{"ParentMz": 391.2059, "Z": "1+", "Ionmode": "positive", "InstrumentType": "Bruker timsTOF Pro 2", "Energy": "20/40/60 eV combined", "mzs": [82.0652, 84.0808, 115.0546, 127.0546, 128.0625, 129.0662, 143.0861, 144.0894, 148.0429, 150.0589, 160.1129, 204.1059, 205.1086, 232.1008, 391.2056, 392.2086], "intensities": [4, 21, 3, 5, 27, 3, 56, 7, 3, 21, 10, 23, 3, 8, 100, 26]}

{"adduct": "[M+H]+", "diagnostic_ions": "84.0808 = tetrahydropyridinium (piperidine type)", "formula": "C21H30N2O3S", "rdbe": "8", "smiles": "CCCCS(=O)(=O)N1CCC(C(=O)N2CC3CCC2c2ccccc23)CC1"}
